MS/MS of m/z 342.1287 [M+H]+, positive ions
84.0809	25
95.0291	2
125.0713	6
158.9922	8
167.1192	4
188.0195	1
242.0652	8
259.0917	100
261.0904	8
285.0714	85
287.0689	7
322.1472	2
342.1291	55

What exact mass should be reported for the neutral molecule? 341.1209. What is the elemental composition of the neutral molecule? C15H20FN3O3S. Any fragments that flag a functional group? 84.0809 = tetrahydropyridinium (piperidine type). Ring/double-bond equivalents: 7. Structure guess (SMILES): C1(NS(=O)(=O)c2cccc(F)c2)CCCN(C(=O)NCC=C)C1. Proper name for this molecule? 3-(3-fluorobenzenesulfonamido)-N-(prop-2-en-1-yl)piperidine-1-carboxamide. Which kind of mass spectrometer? Bruker timsTOF Pro 2. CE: 20 eV. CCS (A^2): 174.2.
